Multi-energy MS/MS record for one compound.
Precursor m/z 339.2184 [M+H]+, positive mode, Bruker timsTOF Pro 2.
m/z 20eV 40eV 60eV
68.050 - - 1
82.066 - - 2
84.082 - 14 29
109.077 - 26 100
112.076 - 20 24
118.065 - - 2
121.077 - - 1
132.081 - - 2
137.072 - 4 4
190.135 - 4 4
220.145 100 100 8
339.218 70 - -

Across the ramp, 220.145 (C12H18N3O+) is the base peak at the low end and 109.077 (C6H9N2+) at the high end.
Write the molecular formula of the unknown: C20H26N4O. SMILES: Cc1n[nH]c(C)c1CC(=O)N1CCCC1CN1CCc2ccccc21.
